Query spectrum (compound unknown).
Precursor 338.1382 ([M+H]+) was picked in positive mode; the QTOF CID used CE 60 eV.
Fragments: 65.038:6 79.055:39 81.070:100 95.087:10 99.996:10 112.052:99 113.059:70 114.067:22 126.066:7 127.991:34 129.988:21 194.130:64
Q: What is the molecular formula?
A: C15H20ClN5O2
Q: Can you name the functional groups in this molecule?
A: amide, aryl chloride
Q: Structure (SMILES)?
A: Cn1c(CC2CCCCC2NC(=O)c2cc(Cl)c[nH]2)n[nH]c1=O
